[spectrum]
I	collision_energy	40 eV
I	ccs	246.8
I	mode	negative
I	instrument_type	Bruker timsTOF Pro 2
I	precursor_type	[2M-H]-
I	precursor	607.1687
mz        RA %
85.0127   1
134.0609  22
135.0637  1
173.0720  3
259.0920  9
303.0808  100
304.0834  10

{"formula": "C15H16N2O3S", "groups": "carboxylic acid, amide, benzene ring, thiazole", "smiles": "c1(C)sc(CNC(=O)c2cc(C)cc(C(=O)O)c2)nc1C", "name": "3-{[(4,5-dimethyl-1,3-thiazol-2-yl)methyl]carbamoyl}-5-methylbenzoic acid"}
